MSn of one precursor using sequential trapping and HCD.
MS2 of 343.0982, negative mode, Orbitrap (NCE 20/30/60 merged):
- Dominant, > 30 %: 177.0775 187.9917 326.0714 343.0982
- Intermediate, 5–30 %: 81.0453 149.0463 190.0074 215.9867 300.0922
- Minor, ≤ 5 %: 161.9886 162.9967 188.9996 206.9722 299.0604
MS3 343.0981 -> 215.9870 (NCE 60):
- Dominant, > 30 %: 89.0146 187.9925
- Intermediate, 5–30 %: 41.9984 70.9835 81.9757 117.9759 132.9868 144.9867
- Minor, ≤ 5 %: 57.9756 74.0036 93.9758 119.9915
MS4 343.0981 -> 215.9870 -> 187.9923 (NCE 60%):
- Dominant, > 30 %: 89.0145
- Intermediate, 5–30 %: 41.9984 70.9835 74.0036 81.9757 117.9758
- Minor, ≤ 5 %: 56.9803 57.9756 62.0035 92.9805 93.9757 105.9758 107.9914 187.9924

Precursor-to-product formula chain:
C15H15N6O2S- -(C6H13N3)-> C9H2N3O2S- -(CO)-> C8H2N3OS-
{"adduct": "[M-H]-", "formula": "C15H16N6O2S", "smiles": "c1(C)cc(C(=O)Nc2nc(-c3c[nH]c(C(N)=O)c3)cs2)n(CC)n1"}
